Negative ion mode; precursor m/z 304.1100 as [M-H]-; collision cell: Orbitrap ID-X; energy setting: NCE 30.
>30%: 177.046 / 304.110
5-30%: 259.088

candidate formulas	C11H15N9S (+0.5 ppm), C15H16FN3O3 (-1.0 ppm), C12H20ClF4NO (+1.1 ppm), C9H22Cl2FN5O (-4.2 ppm), C10H19N5O4S (+4.9 ppm); 21 CHNOPSFCl formulas within 5 ppm
formula	C15H16FN3O3
fragments	259.088 C14H12FN2O2-
smiles	NC(=O)C1(O)CCN(C(=O)c2cc3c(F)cccc3[nH]2)CC1
